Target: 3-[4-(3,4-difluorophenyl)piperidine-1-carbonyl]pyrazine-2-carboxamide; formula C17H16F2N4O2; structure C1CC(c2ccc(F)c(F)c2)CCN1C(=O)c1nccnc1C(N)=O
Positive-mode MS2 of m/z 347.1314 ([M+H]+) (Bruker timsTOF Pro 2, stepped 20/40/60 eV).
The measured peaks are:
79.029	17	C4H3N2+
107.025	4
127.036	16	C7H5F2+
133.046	7
135.020	5	C6H3N2O2+
141.052	5	C8H7F2+
150.030	4	C6H4N3O2+
153.052	22	C9H7F2+
162.030	12	C7H4N3O2+
181.083	10	C11H11F2+
198.109	4	C11H14F2N+
330.105	100	C17H14F2N3O2+
Ion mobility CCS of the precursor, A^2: 180.3
